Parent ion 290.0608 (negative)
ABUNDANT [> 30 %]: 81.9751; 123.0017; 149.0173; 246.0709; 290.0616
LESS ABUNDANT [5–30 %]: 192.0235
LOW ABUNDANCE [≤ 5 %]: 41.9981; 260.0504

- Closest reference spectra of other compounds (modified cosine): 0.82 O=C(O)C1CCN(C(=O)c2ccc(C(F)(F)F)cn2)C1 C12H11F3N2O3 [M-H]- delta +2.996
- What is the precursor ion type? [M-H]-
- Exact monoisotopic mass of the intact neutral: 291.0678
- Formulas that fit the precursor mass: C13H13N3O3S (+1.1 ppm), C9H16ClF2NO5 (-1.5 ppm), C8H16F3N3OS2 (-2.1 ppm), C11H15FNO5P (+3.1 ppm), C11H18NO4PS (-4.6 ppm); 26 CHNOPSFCl formulas within 5 ppm
- Composition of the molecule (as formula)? C13H13N3O3S
- Identify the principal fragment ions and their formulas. 246.0709 C12H12N3OS-, 192.0235 C8H6N3OS-, 149.0173 C7H5N2S-
- Does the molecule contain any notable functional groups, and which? carboxylic acid, amide, pyridine, pyrrolidine
- Top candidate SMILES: Cc1nsc2ncc(C(=O)N3CCC(C(=O)O)C3)cc12
- MS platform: Orbitrap ID-X
- CE: NCE 20/30/60 merged
